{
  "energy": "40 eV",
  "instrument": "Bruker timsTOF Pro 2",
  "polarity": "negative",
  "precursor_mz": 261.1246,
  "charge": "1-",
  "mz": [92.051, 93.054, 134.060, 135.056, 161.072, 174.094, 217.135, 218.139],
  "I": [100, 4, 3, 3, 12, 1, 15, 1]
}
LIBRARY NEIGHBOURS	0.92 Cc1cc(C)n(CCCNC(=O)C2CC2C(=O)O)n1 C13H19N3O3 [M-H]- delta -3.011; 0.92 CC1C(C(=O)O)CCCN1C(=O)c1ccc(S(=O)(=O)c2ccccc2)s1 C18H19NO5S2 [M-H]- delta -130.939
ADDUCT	[M-H]-
NEUTRAL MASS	262.1317
FORMULA	C14H18N2O3
PRECURSOR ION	C14H17N2O3-
FRAGMENTS	217.135 C13H17N2O-, 161.072 C9H9N2O-, 92.051 C6H6N-
GROUPS	carboxylic acid, amide, pyridine, piperidine
SMILES	Cc1cncc(C(=O)N2CC(C(=O)O)CCC2C)c1
